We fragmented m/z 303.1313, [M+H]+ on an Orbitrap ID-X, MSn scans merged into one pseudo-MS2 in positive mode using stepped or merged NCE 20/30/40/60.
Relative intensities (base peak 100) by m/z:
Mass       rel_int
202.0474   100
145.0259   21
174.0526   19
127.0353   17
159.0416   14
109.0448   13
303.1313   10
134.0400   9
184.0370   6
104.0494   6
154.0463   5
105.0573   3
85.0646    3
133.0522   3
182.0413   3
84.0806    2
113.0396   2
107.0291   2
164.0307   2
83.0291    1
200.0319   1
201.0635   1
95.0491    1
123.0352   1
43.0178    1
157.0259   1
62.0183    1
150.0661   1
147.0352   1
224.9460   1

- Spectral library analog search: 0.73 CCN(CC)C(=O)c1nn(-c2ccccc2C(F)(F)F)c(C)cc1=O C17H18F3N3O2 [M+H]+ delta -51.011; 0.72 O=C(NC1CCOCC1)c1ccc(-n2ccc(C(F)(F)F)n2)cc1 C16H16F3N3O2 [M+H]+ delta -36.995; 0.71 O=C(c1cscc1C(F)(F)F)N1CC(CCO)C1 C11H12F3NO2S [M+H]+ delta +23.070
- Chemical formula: C14H17F3N2O2
- What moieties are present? amide, aniline nitrogen, benzene ring, trifluoromethyl
- Proposed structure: CNc1ccc(C(F)(F)F)cc1C(=O)NC1(C)CCOC1
